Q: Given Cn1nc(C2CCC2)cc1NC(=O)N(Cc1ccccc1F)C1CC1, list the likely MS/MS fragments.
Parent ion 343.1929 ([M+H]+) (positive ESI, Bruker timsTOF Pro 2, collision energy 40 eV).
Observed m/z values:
109.0453:139 150.0667:999 178.0980:722
Collision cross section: 187.5
